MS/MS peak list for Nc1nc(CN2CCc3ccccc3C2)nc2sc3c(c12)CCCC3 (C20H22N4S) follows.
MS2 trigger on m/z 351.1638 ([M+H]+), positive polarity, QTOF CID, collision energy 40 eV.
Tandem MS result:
146.097 : 61;
201.048 : 38;
206.075 : 33;
218.075 : 999;
220.071 : 52;
247.102 : 90;
349.148 : 48;
351.163 : 120
